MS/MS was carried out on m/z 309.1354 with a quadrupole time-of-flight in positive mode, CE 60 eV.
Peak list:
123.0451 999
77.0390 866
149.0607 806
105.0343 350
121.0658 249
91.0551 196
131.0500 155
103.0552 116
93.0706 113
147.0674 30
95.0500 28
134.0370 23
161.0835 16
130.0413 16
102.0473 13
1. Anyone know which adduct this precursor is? [M+H]+
2. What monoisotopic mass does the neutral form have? 308.1273
3. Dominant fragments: 149.0607 C9H9O2+; 123.0451 C7H7O2+; 121.0658 C8H9O+; 105.0343 C7H5O+; 77.0390 C6H5+
4. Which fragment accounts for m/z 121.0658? C8H9O+
5. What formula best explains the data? C17H16N4O2
6. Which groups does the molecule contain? aniline nitrogen, benzene ring, pyridine
7. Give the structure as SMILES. CN(Cc1ccc2c(c1)OCCO2)c1ccc2nccnc2n1
